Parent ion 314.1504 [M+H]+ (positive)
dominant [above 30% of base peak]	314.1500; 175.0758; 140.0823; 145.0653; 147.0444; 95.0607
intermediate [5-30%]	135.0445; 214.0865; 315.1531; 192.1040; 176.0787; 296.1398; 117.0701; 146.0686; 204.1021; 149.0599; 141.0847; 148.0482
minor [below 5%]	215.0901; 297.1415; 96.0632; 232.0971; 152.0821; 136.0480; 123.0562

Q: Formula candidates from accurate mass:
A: C12H22F3N3OS (-1.4 ppm), C17H19N3O3 (+1.5 ppm), C13H23F3NO2P (+4.1 ppm), C12H28ClN3S2 (+5.8 ppm), C17H19F4N (-7.1 ppm); 34 CHNOPSFCl formulas within 10 ppm
Q: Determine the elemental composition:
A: C17H19N3O3
Q: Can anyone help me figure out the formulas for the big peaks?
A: 175.0758 C11H11O2+; 147.0444 C9H7O2+; 145.0653 C10H9O+; 140.0823 C6H10N3O+; 95.0607 C5H7N2+
Q: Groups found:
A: amide, benzene ring, pyrazole
Q: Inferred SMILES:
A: Cc1cnn(CC(=O)NCC2(c3ccc4c(c3)OCO4)CC2)c1
Q: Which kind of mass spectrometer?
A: Bruker timsTOF Pro 2
Q: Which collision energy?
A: 20 eV
Q: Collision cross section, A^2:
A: 174.2
